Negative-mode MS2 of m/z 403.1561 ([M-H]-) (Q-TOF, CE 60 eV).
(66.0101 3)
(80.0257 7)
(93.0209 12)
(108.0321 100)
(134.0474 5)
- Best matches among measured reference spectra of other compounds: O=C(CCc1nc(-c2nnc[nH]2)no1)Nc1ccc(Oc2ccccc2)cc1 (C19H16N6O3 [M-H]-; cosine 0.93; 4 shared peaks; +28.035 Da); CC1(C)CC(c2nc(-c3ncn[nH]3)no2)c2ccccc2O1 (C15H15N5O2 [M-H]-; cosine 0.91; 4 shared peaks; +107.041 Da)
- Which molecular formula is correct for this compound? C18H24N6O3S
- Calculate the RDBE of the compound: 10
- Compound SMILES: CC(C)CC(NS(=O)(=O)c1ccc(C(C)C)cc1)c1nc(-c2nnc[nH]2)no1
- Proper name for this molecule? N-{3-methyl-1-[3-(4H-1,2,4-triazol-3-yl)-1,2,4-oxadiazol-5-yl]butyl}-4-(propan-2-yl)benzene-1-sulfonamide
